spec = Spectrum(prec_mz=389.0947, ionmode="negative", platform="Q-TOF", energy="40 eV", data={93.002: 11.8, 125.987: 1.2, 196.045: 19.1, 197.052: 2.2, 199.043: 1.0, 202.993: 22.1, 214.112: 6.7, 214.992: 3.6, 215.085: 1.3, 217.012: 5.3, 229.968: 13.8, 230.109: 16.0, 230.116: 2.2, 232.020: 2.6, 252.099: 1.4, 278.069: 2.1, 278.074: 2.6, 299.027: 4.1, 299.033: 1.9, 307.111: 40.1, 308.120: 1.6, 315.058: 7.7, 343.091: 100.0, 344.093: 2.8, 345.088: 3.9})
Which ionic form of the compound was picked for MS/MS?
[M+HCOO]-
Major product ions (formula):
343.091 C15H20ClN2O3S-, 307.111 C15H19N2O3S-, 229.968 C8H5ClNO3S-, 196.045 C9H10NO2S-, 93.002 C2H5O2S-
Composition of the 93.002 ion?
C2H5O2S-
Losses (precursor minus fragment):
CH2O2 (formic acid from the adduct) to 343.091
What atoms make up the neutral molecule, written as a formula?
C15H21ClN2O3S
Substructure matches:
amide, tertiary amine, benzene ring, pyrrolidine, aryl chloride
Top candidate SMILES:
S(=O)(=O)(CC)c1cc(Cl)cc(CNC(=O)C2CCCN2C)c1
